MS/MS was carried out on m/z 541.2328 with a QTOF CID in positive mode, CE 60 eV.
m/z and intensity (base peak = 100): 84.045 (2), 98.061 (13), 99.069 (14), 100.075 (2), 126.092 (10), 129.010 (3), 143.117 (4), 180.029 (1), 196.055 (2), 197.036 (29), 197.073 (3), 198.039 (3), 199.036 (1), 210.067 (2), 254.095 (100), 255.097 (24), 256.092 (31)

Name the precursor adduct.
[2M+H]+
Best-fit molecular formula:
C13H19ClN2O2
Which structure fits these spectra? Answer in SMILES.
NCCCNC(=O)CCCOc1ccccc1Cl
